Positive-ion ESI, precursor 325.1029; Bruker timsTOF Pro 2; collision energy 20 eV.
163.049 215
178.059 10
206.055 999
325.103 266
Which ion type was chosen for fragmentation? [M+H]+
Molecular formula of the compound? C13H11F3N6O
Interpreted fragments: 163.049 C6H6F3N2+
Canonical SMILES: O=c1n(Cc2nccn2CC(F)(F)F)nnn1-c1ccccc1
What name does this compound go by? 1-phenyl-4-{[1-(2,2,2-trifluoroethyl)-1H-imidazol-2-yl]methyl}-4,5-dihydro-1H-1,2,3,4-tetrazol-5-one
